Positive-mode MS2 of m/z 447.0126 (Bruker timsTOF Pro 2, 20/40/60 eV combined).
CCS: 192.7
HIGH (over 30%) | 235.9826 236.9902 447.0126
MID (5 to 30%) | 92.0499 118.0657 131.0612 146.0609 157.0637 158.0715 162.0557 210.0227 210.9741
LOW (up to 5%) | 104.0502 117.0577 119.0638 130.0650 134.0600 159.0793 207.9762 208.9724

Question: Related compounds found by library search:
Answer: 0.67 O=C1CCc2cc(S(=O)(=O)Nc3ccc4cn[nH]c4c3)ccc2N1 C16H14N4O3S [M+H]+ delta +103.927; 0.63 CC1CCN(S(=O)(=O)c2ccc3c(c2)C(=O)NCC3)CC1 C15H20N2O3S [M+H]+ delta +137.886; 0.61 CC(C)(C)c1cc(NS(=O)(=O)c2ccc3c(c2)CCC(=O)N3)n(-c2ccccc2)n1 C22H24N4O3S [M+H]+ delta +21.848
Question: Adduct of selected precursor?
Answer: [M+H]+
Question: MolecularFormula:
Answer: C18H15BrN4O3S
Question: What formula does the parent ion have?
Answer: C18H16BrN4O3S+
Question: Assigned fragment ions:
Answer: 235.9826 C9H7BrN3+, 210.0227 C9H8NO3S+, 158.0715 C9H8N3+, 146.0609 C9H8NO+, 118.0657 C8H8N+, 117.0577 C8H7N+, 104.0502 C7H6N+, 92.0499 C6H6N+
Question: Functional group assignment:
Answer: lactam, sulfonamide, benzene ring, pyrazole, aryl bromide
Question: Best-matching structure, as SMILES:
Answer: O=C1CCc2cc(S(=O)(=O)Nc3c(Br)cnn3-c3ccccc3)ccc2N1
